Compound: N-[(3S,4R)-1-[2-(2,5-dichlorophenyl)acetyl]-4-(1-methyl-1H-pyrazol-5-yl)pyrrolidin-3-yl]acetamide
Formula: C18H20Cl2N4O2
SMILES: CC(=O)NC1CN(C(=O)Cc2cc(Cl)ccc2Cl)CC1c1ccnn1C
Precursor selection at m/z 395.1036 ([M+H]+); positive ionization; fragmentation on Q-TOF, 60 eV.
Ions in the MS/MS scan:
94.0661  8 (C6H8N+);
106.0658  4 (C7H8N+);
107.0612  5 (C6H7N2+);
109.0767  18 (C6H9N2+);
121.0765  14 (C7H9N2+);
122.0845  13 (C7H10N2+);
123.0004  9 (C7H4Cl+);
123.0919  9 (C7H11N2+);
133.0767  10 (C8H9N2+);
150.1034  14 (C8H12N3+);
158.9771  100 (C7H5Cl2+)
CCS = 191.2
